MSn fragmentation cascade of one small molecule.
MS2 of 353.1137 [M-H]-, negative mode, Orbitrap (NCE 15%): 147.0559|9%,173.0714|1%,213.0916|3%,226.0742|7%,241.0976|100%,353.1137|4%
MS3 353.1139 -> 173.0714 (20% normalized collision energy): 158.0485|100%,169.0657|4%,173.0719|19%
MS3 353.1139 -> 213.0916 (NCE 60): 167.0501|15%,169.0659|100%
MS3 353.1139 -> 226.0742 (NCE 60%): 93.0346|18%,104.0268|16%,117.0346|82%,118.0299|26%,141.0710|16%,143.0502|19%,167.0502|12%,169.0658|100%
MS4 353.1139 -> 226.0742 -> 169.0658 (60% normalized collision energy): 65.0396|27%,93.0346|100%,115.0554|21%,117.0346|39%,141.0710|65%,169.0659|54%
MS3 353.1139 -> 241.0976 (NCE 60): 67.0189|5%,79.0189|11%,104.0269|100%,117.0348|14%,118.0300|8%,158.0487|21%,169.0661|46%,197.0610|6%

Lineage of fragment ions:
C19H17N2O5- -(C9H8O4)-> C10H9N2O-
C19H17N2O5- -(C5H4N2O3)-> C14H13O2-
C19H17N2O5- -(C6H7O3)-> C13H10N2O2-
C19H17N2O5- -(C5H4O3)-> C14H13N2O2-
1. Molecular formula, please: C19H18N2O5
2. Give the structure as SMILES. COc1ccc(C2=NN(C(=O)C3CC3C(=O)O)C(c3ccco3)C2)cc1
